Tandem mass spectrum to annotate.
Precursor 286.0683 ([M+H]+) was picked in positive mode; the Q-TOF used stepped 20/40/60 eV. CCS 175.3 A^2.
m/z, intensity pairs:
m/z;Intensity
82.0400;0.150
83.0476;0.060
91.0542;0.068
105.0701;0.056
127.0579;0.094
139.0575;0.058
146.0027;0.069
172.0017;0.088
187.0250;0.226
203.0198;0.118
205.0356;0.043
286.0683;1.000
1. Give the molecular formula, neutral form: C11H15N3O2S2
2. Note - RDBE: 6
3. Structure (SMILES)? CC(C)(C)c1ccc(S(=O)(=O)Nc2cn[nH]c2)s1
